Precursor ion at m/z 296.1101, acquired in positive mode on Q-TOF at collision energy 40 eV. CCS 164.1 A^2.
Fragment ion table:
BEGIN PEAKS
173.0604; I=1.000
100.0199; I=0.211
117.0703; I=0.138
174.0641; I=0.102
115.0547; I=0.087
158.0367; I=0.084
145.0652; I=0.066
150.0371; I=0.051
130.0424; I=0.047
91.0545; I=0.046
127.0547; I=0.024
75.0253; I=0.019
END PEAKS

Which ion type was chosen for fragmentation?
[M+H]+
Monoisotopic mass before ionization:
295.1020
Give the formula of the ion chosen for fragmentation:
C15H16F2NO3+
Which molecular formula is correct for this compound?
C15H15F2NO3
Ring/double-bond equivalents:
8
Substructure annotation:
amide, alcohol, benzene ring, furan
Molecular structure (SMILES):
C1N(C(=O)c2c(CC)oc3ccccc23)CC1(O)C(F)F
Proposed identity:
3-(difluoromethyl)-1-(2-ethyl-1-benzofuran-3-carbonyl)azetidin-3-ol
